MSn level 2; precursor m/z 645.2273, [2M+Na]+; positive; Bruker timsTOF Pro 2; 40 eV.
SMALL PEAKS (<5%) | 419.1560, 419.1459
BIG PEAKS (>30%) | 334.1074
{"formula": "C16H14FN5O", "fragments": "334.1074 C16H14FN5NaO+"}
